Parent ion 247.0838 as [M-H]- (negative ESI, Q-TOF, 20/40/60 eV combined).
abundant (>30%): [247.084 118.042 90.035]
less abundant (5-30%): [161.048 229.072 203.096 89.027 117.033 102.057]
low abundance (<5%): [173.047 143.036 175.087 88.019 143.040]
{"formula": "C11H12N4O3", "smiles": "n1nc2cc(C(=O)NCCCC(=O)O)ccc2[nH]1"}
